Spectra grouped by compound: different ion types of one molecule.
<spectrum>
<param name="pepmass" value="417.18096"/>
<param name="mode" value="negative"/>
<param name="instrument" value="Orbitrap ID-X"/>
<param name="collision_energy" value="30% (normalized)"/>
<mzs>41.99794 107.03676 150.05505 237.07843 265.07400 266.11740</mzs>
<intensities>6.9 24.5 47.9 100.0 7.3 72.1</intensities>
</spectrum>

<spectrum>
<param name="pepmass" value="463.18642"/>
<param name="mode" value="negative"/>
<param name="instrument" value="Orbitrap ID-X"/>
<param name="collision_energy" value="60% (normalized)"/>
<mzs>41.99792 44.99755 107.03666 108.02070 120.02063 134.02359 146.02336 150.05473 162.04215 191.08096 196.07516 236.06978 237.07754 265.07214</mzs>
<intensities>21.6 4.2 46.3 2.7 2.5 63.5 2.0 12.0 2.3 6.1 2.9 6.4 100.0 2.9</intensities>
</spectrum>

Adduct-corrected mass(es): 418.1882 from 417.18096 as [M-H]-, 418.1882 from 463.18642 as [M+HCOO]-.
FORMULA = C25H26N2O4
FRAGMENTS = from the [M+HCOO]- precursor, 236.06978 C15H10NO2-; 150.05473 C8H8NO2-; 134.02359 C7H4NO2-; 107.03666 C6H5NO-; 41.99792 CNO-
SMILES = CCOc1ccc(NC(=O)C(Cc2ccccc2)NC(=O)c2ccc(OC)cc2)cc1
